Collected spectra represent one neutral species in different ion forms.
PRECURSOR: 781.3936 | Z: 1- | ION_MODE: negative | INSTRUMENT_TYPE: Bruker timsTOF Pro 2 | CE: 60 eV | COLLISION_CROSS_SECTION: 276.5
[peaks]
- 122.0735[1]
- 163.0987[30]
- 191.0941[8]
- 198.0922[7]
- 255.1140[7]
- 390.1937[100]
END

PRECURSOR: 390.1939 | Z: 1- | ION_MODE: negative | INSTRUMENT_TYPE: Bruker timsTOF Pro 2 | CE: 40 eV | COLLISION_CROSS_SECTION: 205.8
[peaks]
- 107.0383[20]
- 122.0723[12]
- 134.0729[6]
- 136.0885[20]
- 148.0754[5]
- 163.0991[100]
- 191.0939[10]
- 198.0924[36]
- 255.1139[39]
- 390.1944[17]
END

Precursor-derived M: 391.2004 from 781.3936 as [2M-H]-; 391.2012 from 390.1939 as [M-H]-.
Question: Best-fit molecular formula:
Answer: C22H25N5O2
Question: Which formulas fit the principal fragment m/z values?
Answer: from the [2M-H]- precursor, 390.1937 C22H24N5O2-; 255.1140 C15H15N2O2-; 198.0922 C13H12NO-; 191.0941 C9H11N4O-; 163.0987 C8H11N4-
Question: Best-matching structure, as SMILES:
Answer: Cc1cccc(Oc2ccc(NC(=O)CN3CCCC(c4nnc[nH]4)C3)cc2)c1
Question: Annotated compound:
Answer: N-[4-(3-methylphenoxy)phenyl]-2-[3-(4H-1,2,4-triazol-3-yl)piperidin-1-yl]acetamide
